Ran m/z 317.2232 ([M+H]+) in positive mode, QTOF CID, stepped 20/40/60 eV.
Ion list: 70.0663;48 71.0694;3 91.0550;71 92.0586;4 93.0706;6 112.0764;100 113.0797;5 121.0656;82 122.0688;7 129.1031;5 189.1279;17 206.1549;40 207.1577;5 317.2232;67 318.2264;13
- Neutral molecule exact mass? 316.2151
- Composition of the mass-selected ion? C19H29N2O2+
- Product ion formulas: 121.0656 C8H9O+, 112.0764 C6H10NO+, 91.0550 C7H7+
- Which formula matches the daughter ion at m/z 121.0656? C8H9O+
- Anyone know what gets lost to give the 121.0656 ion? C11H20N2O
- Formula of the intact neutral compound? C19H28N2O2
- Degree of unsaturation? 7
- Anyone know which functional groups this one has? lactam; methoxy; secondary amine; benzene ring
- Structural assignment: COc1ccccc1C1(CNC2CCCNC(=O)C2)CCCC1
- Identity: 4-({[1-(2-methoxyphenyl)cyclopentyl]methyl}amino)azepan-2-one
